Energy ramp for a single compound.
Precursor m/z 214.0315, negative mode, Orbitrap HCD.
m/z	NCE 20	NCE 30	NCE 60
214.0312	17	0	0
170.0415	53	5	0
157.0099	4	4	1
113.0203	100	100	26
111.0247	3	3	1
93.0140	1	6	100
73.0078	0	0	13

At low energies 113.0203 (C6H3F2-) dominates the spectrum; 93.0140 (C6H2F-) does so at high energies.
Adduct: [M-H]-
Fragments: 170.0415 C8H6F2NO-; 113.0203 C6H3F2-; 93.0140 C6H2F-; 73.0078 C6H-
Formula: C9H7F2NO3
Smiles: O=C(O)CNC(=O)c1cc(F)cc(F)c1
